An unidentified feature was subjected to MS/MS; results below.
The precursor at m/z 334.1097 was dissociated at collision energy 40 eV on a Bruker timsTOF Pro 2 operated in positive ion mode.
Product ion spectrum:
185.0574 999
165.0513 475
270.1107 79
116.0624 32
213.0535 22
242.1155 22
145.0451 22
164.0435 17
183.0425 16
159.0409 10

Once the [M+H]+ adduct is accounted for, M = 334.1097 - 1.0073 = 333.1024 Da.
64 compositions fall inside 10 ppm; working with C15H18F3NO2S (+4.2 ppm; RDBE 6).
What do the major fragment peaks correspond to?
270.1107 C14H15F3NO+, loss of CH4OS
185.0574 C10H8F3+, loss of C5H11NO2S
165.0513 C10H7F2+, loss of C5H12FNO2S
116.0624 C9H8+, loss of C6H11F3NO2S
Substructures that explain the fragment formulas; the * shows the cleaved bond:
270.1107 *C(C)CNC(=O)C1(c2cccc(C(F)(F)F)c2)CC1
185.0574 *C1(c2cccc(C(F)(F)F)c2)CC1
116.0624 *c1cccc(C2(*)CC2)c1
Correct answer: CC(CNC(=O)C1(c2cccc(C(F)(F)F)c2)CC1)S(C)=O with formula C15H18F3NO2S
